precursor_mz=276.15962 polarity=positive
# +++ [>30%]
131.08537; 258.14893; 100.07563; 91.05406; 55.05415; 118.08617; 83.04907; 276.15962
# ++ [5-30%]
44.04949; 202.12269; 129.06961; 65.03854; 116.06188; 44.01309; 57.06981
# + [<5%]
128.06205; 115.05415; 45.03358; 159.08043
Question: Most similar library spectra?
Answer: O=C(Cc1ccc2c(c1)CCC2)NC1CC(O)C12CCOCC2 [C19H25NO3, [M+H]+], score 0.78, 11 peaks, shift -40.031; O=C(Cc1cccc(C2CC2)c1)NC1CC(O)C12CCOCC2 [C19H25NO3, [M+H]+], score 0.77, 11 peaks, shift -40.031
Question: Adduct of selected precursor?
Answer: [M+H]+
Question: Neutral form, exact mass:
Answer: 275.1521
Question: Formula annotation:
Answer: C16H21NO3
Question: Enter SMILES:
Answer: CC(NC(=O)C1CCc2ccccc2C1)C(C)C(=O)O
Question: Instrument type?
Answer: Orbitrap ID-X, MSn scans merged into one pseudo-MS2
Question: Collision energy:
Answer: NCE 15/20/40/60 merged
